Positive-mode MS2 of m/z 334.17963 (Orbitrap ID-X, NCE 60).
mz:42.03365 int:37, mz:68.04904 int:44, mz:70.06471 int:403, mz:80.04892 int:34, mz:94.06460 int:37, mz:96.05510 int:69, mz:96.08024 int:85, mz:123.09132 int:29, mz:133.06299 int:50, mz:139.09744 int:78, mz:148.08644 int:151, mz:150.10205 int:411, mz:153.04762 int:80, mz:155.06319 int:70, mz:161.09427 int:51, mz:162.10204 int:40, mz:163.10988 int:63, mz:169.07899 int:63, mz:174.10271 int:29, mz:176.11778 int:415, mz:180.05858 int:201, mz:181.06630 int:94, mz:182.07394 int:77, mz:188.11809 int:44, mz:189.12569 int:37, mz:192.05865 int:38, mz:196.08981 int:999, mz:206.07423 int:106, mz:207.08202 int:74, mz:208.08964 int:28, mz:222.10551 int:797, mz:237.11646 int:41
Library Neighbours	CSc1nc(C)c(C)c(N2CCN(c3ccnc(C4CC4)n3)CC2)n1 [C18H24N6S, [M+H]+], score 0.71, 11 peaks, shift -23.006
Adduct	[M+H]+
Formula	C15H23N7S
Smiles	CCc1cc(N2CCN(CCn3nccn3)CC2)nc(SC)n1
